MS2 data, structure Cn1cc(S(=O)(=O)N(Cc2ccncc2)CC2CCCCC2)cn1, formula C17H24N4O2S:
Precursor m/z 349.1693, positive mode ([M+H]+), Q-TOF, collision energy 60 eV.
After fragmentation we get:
small peaks (up to 5%): 79.0423,95.0864,124.1130,132.0819,203.1549
mid-size peaks (5 to 30%): 92.0506,104.0503
big peaks (over 30%): 80.0503,93.0582,107.0612,119.0612,120.0693,121.0767
CCS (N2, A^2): 190.0
